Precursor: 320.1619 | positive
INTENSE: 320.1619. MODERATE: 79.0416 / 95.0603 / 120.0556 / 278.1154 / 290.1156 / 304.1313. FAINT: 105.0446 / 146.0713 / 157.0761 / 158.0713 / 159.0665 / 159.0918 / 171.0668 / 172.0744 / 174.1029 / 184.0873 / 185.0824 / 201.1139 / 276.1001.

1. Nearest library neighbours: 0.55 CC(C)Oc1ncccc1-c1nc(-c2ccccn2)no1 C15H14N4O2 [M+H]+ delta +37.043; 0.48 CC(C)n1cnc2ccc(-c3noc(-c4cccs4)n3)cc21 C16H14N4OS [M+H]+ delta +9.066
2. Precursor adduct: [M+H]+
3. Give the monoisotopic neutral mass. 319.1545
4. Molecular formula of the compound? C17H17N7
5. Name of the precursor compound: Pik-iii
6. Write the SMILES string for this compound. Nc1ncc(-c2ccnc(Nc3ccncc3)n2)c(CC2CC2)n1
7. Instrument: Orbitrap ID-X, MSn scans merged into one pseudo-MS2
8. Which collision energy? merged NCE 20/40/60
